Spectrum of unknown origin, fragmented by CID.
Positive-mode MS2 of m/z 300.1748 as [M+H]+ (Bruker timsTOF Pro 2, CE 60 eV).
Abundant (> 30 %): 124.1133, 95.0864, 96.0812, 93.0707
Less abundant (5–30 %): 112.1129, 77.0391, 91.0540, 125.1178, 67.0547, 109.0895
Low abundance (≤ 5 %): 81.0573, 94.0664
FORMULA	C14H25N3O2S
SMILES	CN1CCN(S(=O)(=O)CCCC#N)CC12CCCCC2
